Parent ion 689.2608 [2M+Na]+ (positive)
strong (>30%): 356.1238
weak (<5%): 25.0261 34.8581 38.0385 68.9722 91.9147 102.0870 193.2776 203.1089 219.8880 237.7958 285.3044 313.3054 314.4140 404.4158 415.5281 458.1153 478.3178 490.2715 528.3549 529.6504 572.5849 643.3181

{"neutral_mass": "333.1356", "formula": "C16H20ClN5O", "rdbe": "9", "groups": "amide, tertiary amine, benzene ring, aryl chloride", "smiles": "CCn1cc(C(=O)NCCN2CCc3c(Cl)cccc3C2)nn1", "instrument": "Bruker timsTOF Pro 2", "collision_energy": "40 eV", "ccs": "259.3"}
